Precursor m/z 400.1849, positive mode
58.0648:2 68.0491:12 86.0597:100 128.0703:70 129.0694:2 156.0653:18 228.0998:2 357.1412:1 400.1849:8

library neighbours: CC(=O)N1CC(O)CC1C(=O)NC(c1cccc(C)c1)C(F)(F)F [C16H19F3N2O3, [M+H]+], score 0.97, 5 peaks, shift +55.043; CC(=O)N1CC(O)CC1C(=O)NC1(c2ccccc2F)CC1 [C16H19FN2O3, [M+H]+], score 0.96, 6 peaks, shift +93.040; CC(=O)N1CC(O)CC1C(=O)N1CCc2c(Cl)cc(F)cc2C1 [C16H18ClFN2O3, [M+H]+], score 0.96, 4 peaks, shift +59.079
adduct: [M+H]+
neutral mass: 399.1770
candidate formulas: C11H26ClF4N7O2 (+0.9 ppm), C16H34ClN3O2S2 (-1.2 ppm), C19H24F3N3O3 (+1.6 ppm); 48 CHNOPSFCl formulas within 5 ppm
formula: C19H24F3N3O3
fragments: 156.0653 C7H10NO3+, 128.0703 C6H10NO2+, 86.0597 C4H8NO+, 68.0491 C4H6N+
rdbe: 8
smiles: CC(=O)N1CC(O)CC1C(=O)NC1CN(CC(F)(F)F)CC1c1ccccc1
instrument: Orbitrap ID-X
collision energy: NCE 20/30/60 merged
